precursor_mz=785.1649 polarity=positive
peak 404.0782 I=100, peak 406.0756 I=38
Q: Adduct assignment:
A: [2M+Na]+
Q: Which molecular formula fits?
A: C20H16ClN3O3
Q: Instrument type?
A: Bruker timsTOF Pro 2
Q: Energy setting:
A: stepped 20/40/60 eV
Q: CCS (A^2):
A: 281.8
